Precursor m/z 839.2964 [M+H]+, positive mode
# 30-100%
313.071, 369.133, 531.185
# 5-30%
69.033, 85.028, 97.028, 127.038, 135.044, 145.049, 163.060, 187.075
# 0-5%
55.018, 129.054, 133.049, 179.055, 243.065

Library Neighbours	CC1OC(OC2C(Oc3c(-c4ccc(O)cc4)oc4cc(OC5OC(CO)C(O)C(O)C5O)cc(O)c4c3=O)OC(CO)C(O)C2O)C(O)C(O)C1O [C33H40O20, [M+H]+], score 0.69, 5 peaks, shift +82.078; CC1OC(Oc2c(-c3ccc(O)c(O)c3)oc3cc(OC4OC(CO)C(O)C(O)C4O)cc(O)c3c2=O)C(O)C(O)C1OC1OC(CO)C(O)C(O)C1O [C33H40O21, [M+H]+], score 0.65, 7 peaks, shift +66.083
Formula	C39H50O20
Smiles	COc1ccc(-c2oc3c(CC=C(C)C)c(OC4OC(CO)C(O)C(O)C4O)cc(O)c3c(=O)c2OC2OC(C)C(O)C(OC3OC(CO)C(O)C(O)C3O)C2O)cc1
Name	Epimedin A1
Main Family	Berberidaceae
Instrument	Orbitrap ID-X, MSn scans merged into one pseudo-MS2
Collision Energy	stepped or merged NCE 15/20/40/60
